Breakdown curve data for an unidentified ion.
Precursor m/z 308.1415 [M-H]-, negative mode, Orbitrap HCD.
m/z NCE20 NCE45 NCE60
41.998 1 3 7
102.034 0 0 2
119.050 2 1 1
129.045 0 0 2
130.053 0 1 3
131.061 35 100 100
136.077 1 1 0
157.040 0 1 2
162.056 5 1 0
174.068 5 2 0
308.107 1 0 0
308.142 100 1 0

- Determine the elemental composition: C18H19N3O2
- Structure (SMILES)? COc1cccc(CCNC(=O)Nc2c[nH]c3ccccc23)c1
